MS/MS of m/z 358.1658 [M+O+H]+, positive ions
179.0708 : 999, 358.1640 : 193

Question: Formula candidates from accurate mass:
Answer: C13H23N7O2S (+0.6 ppm), C20H23NO4 (+2.6 ppm), C14H24N5O3P (+5.7 ppm), C18H22F3NO2 (+9.8 ppm), C17H25ClFN3O (-10.0 ppm); 41 CHNOPSFCl formulas within 10 ppm
Question: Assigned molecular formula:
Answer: C20H23NO4
Question: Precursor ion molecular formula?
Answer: C20H24NO5+
Question: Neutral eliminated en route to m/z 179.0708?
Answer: C10H13NO2
Question: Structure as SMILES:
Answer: C1Cc2ccccc2C(CO)N1Cc1cc(OC)c2c(c1)OCCO2
Question: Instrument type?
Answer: Bruker timsTOF Pro 2
Question: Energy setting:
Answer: 20 eV
Question: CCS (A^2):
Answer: 183.2
